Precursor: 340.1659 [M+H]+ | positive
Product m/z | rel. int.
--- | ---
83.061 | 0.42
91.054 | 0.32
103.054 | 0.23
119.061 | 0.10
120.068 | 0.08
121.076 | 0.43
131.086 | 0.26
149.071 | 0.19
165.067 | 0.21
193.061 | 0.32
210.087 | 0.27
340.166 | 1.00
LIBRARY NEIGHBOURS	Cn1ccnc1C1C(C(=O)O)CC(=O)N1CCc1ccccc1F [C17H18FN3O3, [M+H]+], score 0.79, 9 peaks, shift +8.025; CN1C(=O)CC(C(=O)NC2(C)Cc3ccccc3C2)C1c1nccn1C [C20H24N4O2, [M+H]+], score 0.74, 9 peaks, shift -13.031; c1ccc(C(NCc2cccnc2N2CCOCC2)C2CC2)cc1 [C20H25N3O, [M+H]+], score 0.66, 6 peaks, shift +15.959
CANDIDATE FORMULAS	C19H21N3O3 (+1.0 ppm), C16H22FN3O4 (-2.4 ppm), C12H18FN9O2 (+5.5 ppm), C17H18FN7 (-6.3 ppm); 45 CHNOPSFCl formulas within 10 ppm
FORMULA	C19H21N3O3
PRECURSOR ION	C19H22N3O3+
FRAGMENTS	210.087 C9H12N3O3+; 193.061 C9H9N2O3+; 121.076 C7H9N2+; 91.054 C7H7+; 83.061 C4H7N2+
SMILES	Cn1ccnc1C1C(C(=O)O)CC(=O)N1CC1(c2ccccc2)CC1
INSTRUMENT	Bruker timsTOF Pro 2
COLLISION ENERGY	20/40/60 eV combined
CCS	175.2
